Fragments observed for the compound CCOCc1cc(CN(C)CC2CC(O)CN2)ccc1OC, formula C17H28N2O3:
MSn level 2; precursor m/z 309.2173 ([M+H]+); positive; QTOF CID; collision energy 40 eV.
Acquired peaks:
mz,intensity
77.038,3
79.054,8
91.055,2
103.054,4
105.070,37
135.081,100
179.107,14
CCS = 175.3
